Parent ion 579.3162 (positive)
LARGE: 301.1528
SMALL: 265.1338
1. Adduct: [2M+Na]+
2. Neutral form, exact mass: 278.1630
3. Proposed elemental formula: C15H22N2O3
4. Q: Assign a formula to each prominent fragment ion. 301.1528 C15H22N2NaO3+
5. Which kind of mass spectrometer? Bruker timsTOF Pro 2
6. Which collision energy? 60 eV
7. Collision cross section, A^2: 240.0
